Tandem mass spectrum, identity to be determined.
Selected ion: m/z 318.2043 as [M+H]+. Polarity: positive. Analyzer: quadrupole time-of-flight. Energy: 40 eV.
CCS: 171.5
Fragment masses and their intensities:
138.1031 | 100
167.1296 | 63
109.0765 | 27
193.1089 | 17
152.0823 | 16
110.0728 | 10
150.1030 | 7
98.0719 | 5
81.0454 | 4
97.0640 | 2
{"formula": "C15H23N7O", "groups": "urea; piperidine; pyrazole", "smiles": "Cn1cnnc1C1CCCN(C(=O)NCCCn2cccn2)C1"}
